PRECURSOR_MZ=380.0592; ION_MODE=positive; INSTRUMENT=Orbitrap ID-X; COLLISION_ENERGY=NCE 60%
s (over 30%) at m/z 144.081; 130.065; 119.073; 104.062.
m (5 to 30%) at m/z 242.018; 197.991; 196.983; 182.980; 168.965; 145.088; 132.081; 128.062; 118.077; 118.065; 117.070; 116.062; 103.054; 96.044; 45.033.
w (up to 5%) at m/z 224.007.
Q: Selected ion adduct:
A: [M+H]+
Q: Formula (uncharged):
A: C16H18BrN3O3
Q: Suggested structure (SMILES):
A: Cc1cc(CNC(=O)N2CCOC(c3ccccc3Br)C2)on1
